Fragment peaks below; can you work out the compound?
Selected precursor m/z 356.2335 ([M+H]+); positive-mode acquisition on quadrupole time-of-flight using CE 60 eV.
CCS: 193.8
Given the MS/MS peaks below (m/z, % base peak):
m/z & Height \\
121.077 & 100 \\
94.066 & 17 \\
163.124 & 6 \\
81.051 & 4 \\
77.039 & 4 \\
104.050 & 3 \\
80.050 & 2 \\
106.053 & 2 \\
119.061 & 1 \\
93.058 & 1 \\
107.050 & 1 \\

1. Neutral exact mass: 355.2260
2. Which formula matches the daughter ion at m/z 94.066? C6H8N+
3. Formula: C21H29N3O2
4. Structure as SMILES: CC(C)Oc1cccc(CC(=O)NC2CCCc3cn(C(C)C)nc32)c1
